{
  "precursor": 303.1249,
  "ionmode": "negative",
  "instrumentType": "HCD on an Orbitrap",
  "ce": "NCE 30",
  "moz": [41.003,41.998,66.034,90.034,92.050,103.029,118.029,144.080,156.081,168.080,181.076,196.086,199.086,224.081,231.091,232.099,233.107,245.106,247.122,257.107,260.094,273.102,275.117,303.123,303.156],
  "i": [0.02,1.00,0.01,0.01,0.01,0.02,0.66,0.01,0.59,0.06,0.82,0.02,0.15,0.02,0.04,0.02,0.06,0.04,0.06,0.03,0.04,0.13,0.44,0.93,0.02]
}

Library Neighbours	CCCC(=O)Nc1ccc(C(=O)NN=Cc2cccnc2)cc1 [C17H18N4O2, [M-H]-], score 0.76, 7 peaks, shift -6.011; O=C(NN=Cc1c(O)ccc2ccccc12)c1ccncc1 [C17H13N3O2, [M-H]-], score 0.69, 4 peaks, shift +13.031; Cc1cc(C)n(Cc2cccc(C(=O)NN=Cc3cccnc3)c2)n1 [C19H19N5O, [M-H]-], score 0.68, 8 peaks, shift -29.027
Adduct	[M-H]-
Formula	C18H16N4O
Fragments	181.076 C12H9N2-; 156.081 C11H10N-; 41.998 CNO-
Groups	amide, benzene ring, pyridine
Smiles	Cc1ccc2nc(C)c(C(=O)NN=Cc3cccnc3)cc2c1
